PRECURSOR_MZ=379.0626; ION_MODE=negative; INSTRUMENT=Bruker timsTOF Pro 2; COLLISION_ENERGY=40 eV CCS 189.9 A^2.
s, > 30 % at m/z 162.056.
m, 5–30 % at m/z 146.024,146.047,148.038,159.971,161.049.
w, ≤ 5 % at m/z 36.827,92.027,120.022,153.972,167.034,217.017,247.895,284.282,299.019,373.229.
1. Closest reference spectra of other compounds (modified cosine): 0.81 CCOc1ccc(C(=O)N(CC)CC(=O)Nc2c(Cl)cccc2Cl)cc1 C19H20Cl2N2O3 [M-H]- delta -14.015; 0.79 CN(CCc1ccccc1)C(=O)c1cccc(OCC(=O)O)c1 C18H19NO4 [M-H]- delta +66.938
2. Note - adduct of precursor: [M-H]-
3. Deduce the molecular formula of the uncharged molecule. C18H18Cl2N2O3
4. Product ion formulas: 162.056 C9H8NO2-; 159.971 C6H4Cl2N-; 146.024 C8H4NO2-
5. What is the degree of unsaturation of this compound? 10
6. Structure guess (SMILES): CCOc1ccc(C(=O)N(C)CC(=O)Nc2c(Cl)cccc2Cl)cc1
7. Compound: N-(2,6-dichlorophenyl)-2-[1-(4-ethoxyphenyl)-N-methylformamido]acetamide
